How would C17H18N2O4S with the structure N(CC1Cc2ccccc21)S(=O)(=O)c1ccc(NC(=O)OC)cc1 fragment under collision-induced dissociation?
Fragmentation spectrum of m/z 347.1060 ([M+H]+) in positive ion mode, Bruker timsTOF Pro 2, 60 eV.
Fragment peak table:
62.013	0.06
63.023	0.06
77.040	0.07
79.038	0.19
79.041	0.12
91.054	1.00
107.037	0.06
107.039	0.05
109.045	0.09
115.055	0.87
117.070	0.58
121.027	0.06
135.033	0.78
135.036	0.11
140.030	0.05
166.050	0.05
Ion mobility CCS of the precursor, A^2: 181.2
